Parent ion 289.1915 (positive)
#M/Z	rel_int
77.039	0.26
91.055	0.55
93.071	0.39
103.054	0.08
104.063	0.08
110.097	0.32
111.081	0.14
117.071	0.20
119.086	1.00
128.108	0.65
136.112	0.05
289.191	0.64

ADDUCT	[M+H]+
CANDIDATE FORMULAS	C17H24N2O2 (+1.5 ppm), C7H22F2N8O2 (+2.9 ppm), C12H25ClN6 (+4.5 ppm), C12H24F4N2O (+6.1 ppm); 9 CHNOPSFCl formulas within 10 ppm
FORMULA	C17H24N2O2
FRAGMENTS	128.108 C7H14NO+; 119.086 C9H11+; 110.097 C7H12N+; 93.071 C7H9+; 91.055 C7H7+
RDBE	7
SMILES	CCc1ccccc1CNC(=O)NCC1CC2CCC1O2
NAME	1-[(2-ethylphenyl)methyl]-3-({7-oxabicyclo[2.2.1]heptan-2-yl}methyl)urea
INSTRUMENT	Bruker timsTOF Pro 2
COLLISION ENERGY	20/40/60 eV combined
CCS	170.4
